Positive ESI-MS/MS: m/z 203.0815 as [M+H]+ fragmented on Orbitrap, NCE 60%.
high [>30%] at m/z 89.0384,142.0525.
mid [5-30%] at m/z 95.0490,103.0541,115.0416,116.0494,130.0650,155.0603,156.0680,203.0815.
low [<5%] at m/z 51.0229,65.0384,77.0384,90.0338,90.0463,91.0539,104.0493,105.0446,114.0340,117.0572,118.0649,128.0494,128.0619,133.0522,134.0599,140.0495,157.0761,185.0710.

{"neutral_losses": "H2O (water) to 185.0710", "formula": "C11H10N2O2", "groups": "carboxylic acid, benzene ring, pyrazole", "smiles": "Cc1cc(C(=O)O)nn1-c1ccccc1"}
